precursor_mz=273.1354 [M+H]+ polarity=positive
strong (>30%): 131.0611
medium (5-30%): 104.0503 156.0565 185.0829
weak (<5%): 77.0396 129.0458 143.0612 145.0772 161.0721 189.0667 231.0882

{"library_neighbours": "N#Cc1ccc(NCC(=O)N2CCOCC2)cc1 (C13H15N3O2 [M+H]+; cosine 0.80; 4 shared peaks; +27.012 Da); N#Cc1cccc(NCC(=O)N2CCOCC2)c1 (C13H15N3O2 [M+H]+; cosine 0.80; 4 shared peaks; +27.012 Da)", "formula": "C14H16N4O2", "precursor_ion": "C14H17N4O2+", "groups": "alcohol, benzene ring, imidazole", "smiles": "CC(C)c1noc(Cn2c(CO)nc3ccccc32)n1", "instrument": "Bruker timsTOF Pro 2", "collision_energy": "40 eV", "ccs": "165.2"}
